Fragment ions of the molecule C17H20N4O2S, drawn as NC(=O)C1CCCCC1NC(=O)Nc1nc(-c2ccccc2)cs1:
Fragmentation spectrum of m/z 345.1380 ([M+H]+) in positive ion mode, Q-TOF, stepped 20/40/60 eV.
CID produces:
n,m/z,height
1,91.0547,0.10
2,126.0920,0.28
3,135.0268,0.13
4,143.1186,0.50
5,176.0173,0.04
6,177.0489,0.06
7,203.0280,1.00
8,328.1124,0.06
